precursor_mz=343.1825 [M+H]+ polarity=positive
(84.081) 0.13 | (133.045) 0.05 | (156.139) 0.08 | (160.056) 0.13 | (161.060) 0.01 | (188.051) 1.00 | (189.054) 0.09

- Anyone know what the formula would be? C20H23FN2O2
- Assign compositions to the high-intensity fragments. 188.051 C11H7FNO+, 160.056 C10H7FN+, 156.139 C9H18NO+, 84.081 C5H10N+
- Anything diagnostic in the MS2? 84.081 = tetrahydropyridinium (piperidine type)
- SMILES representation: O=C(c1c[nH]cc1-c1ccc(F)cc1)N1CCC(OC2CCC2)CC1
- Instrument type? Bruker timsTOF Pro 2
- Energy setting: 40 eV
- CCS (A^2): 183.7
